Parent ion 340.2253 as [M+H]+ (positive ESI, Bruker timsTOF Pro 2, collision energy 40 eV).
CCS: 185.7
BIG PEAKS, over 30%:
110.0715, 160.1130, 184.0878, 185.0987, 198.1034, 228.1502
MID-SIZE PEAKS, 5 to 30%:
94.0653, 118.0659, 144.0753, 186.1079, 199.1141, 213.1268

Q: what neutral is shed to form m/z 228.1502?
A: C4H8N4
Q: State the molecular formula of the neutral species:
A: C18H25N7
Q: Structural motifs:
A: aniline nitrogen, benzene ring, pyrazole
Q: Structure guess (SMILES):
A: CCCc1c(NCc2nnnn2C(C)C)cnn1-c1ccccc1C
